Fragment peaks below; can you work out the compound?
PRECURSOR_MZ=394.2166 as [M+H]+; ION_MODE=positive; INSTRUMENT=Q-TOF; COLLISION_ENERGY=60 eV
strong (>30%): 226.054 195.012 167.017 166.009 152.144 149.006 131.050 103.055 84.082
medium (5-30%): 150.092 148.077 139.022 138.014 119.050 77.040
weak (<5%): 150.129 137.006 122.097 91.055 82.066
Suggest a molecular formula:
C20H31N3O3S
Which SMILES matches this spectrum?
CNS(=O)(=O)c1cc(C(=O)NC2CCN(C3CCCC3)CC2)cc(C)c1C
